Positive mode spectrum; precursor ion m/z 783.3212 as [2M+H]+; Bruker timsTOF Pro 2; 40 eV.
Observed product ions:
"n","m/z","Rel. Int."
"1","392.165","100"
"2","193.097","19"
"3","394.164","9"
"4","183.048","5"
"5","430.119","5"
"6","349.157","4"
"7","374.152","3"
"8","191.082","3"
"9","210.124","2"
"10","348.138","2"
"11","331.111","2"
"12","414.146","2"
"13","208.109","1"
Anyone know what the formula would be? C19H25N3O4S
Structure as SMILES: Cc1ccc(CNC(=O)c2nn(C)c3c2CC(C)OC3C)cc1S(C)(=O)=O
